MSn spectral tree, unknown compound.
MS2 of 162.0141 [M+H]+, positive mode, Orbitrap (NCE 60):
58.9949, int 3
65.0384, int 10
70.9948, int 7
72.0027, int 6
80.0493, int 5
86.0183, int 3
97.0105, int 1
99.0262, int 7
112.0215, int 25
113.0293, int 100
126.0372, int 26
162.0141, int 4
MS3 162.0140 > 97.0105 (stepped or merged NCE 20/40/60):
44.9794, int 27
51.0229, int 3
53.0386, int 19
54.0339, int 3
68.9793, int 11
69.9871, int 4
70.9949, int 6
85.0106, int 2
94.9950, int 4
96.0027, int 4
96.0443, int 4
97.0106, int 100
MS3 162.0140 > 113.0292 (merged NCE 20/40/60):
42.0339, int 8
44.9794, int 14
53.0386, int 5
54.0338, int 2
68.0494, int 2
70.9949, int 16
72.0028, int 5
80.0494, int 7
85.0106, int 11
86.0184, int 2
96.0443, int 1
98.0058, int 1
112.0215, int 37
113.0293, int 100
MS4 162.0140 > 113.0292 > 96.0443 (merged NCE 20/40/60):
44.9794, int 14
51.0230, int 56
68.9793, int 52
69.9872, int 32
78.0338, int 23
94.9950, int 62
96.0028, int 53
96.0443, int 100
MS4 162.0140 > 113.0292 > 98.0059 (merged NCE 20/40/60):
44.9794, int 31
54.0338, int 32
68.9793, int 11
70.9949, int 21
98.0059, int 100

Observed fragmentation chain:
C6H9ClNS+ -(CH4ClN)-> C5H5S+
C6H9ClNS+ -(CH2Cl)-> C5H7NS+ -(CH3)-> C4H4NS+
- Molecular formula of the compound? C6H8ClNS
- Assigned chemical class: Azoles / Thiazoles
- Elucidated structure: Cc1ncsc1CCCl
- What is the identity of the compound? Clomethiazole
